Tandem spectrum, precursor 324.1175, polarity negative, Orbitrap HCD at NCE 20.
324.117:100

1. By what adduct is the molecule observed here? [M-H]-
2. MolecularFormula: C18H19N3OS
3. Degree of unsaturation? 11
